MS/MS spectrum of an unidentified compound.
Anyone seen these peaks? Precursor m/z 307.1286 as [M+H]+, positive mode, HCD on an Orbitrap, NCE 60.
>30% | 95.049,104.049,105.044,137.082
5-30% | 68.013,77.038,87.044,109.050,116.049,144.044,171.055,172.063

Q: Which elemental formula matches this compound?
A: C16H14N6O
Q: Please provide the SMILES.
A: CCc1nn(-c2cc(Oc3ccccc3)ncn2)c(N)c1C#N
Q: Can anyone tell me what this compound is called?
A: 5-amino-3-ethyl-1-(6-phenoxy-4-pyrimidinyl)-1H-pyrazole-4-carbonitrile
